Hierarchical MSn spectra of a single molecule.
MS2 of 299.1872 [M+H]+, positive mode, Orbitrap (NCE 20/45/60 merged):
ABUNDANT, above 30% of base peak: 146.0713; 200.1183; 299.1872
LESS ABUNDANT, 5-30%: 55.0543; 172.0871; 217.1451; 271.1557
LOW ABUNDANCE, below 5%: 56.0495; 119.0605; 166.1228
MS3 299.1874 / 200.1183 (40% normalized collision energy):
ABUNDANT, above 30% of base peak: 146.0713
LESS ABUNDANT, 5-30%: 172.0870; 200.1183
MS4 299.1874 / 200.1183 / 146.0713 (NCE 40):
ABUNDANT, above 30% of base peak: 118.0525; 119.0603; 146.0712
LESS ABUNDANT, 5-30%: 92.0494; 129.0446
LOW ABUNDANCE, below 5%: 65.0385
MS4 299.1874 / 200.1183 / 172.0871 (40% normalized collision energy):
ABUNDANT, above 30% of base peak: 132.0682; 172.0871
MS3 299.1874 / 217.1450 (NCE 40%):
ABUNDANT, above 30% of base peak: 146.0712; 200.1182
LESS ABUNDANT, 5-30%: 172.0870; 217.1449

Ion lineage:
C17H23N4O+, minus C5H9NO gives C12H14N3+, minus C4H6 gives C8H8N3+
C17H23N4O+, minus C5H9NO gives C12H14N3+, minus C2H4 gives C10H10N3+
C17H23N4O+, minus C5H6O gives C12H17N4+
Molecular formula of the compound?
C17H22N4O
Proposed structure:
O=C(NC1CCN(c2nc3ccccc3[nH]2)CC1)C1CCC1
